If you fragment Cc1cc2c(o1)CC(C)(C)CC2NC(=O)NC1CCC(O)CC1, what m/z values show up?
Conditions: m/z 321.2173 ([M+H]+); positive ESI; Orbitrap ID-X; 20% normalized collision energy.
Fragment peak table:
strong (>30%): 163.1116 [C11H15O+]
medium (5-30%): 159.1127 [C7H15N2O2+] 180.1382 [C11H18NO+]
